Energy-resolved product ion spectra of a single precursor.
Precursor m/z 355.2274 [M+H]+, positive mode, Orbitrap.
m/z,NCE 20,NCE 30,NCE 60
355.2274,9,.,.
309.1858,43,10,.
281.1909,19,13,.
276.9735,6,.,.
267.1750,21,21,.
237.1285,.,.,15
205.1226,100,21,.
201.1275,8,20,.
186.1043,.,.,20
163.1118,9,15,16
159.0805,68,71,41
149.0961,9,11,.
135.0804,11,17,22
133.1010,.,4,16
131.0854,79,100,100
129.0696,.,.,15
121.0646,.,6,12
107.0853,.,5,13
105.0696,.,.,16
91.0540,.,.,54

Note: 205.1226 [C13H17O2+] is the top peak at low CE, replaced by 131.0854 [C10H11+] once the energy is high.
{"formula": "C23H30O3", "class": "Prenol lipids / Retinoids", "smiles": "CCOC(=O)C=C(C)C=CC=C(C)C=Cc1c(C)cc(OC)c(C)c1C", "name": "etretinate"}
